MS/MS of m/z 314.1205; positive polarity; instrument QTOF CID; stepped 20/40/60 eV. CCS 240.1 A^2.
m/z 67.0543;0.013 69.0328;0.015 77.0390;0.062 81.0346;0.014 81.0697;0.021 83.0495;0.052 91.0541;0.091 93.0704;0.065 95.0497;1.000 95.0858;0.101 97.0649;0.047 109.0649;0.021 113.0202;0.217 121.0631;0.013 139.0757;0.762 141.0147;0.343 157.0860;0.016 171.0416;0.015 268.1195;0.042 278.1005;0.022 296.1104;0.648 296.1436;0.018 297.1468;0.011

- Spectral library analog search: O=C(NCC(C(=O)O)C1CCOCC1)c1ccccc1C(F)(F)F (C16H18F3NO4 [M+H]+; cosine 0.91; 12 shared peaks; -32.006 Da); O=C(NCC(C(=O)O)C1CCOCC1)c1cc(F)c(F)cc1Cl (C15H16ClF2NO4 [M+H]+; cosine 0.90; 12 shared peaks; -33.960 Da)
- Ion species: [M+H]+
- Neutral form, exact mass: 313.1126
- Which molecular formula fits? C15H17F2NO4
- Signature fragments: 77.0390 = phenyl
- Calc. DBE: 7
- In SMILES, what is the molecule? O=C(NCC(C(=O)O)C1CCOCC1)c1cc(F)cc(F)c1
